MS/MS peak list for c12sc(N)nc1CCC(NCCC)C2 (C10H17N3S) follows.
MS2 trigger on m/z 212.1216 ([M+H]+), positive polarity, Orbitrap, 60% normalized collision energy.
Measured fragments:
m/z (Th) | 111.026 | 67.054 | 126.037 | 153.048 | 94.065 | 95.049 | 99.026 | 82.065 | 151.032 | 44.979 | 127.032 | 65.038
rel. int. | 1000 | 682 | 600 | 543 | 453 | 413 | 299 | 162 | 156 | 125 | 113 | 93
annotation | - | C5H7+ | C6H8NS+ | C7H9N2S+ | - | - | - | C5H8N+ | C7H7N2S+ | - | C5H7N2S+ | C5H5+
